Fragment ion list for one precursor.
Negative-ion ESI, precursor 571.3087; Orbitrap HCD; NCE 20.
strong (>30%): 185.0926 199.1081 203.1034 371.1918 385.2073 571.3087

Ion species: [M-H]-. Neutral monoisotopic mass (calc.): 572.3170. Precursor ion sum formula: C25H43N6O9-. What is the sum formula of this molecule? C25H44N6O9. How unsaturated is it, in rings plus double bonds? 7. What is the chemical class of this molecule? Phenylpropanoids and polyketides > Macrolactams. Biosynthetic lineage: Amino acids and Peptides > Oligopeptides. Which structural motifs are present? lactam. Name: Desferrioxamine X1. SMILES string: O=C1CCC(=O)N(O)CCCCCNC(=O)CCC(=O)N(O)CCCCNC(=O)CCC(=O)N(O)CCCCN1.
